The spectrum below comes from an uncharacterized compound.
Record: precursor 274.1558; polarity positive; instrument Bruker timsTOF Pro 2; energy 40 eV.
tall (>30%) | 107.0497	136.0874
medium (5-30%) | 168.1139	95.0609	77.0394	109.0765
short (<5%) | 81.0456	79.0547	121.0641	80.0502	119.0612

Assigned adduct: [M+H]+. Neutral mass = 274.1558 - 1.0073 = 273.1485 Da.
At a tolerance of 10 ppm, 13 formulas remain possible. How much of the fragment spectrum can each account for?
C8H19N9S +0.4 ppm, 100%
C12H20FN3O3 -1.3 ppm, 100%
C15H19N3O2 +2.9 ppm, 100%
C13H24NO3P -3.1 ppm, 100%
Coverage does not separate C15H19N3O2 from C8H19N9S; the formula is C15H19N3O2 (+2.9 ppm, RDBE 8).
Breaking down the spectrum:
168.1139 C8H14N3O+, loss of C7H6O
136.0874 C7H10N3+, loss of C8H10O2
107.0497 C7H7O+, loss of C8H13N3O; hydroxybenzyl
95.0609 C5H7N2+, loss of C10H13NO2
77.0394 C6H5+, loss of C9H15N3O2; phenyl
The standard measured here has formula C15H19N3O2 and structure COCc1nc(C)cc(N(C)Cc2ccc(O)cc2)n1.
